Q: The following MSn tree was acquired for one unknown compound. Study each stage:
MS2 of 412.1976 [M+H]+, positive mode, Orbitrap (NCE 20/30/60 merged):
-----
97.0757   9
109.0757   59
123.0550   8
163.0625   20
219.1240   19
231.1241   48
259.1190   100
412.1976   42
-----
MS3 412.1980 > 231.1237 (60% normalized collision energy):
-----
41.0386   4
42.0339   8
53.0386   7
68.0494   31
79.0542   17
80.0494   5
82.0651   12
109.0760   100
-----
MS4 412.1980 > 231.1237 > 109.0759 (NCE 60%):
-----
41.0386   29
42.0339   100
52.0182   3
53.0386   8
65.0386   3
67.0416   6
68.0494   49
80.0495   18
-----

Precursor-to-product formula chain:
C21H26N5O4+ -(C9H11NO3)-> C12H15N4O+ -(C6H6N2O)-> C6H9N2+
Q: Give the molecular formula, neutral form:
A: C21H25N5O4
Q: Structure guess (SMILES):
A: COc1ccc(NC(=O)Cn2c(-n3nc(C)cc3C)nc(C)c(C)c2=O)c(OC)c1
